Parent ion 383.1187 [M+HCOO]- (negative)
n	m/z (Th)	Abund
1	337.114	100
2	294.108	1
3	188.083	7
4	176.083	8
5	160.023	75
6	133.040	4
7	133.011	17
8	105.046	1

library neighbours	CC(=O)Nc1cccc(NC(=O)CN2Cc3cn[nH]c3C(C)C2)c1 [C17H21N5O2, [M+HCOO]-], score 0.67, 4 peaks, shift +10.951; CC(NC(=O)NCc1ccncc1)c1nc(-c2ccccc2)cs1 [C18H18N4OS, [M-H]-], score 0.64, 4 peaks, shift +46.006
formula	C18H18N4OS
fragments	337.114 C18H17N4OS-, 176.083 C9H10N3O-, 160.023 C9H6NS-, 133.040 C7H5N2O-
rdbe	12
name	3-[1-(4-phenyl-1,3-thiazol-2-yl)ethyl]-1-[(pyridin-3-yl)methyl]urea
smiles	CC(NC(=O)NCc1cccnc1)c1nc(-c2ccccc2)cs1
instrument	Bruker timsTOF Pro 2
collision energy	stepped 20/40/60 eV
ccs	199.9
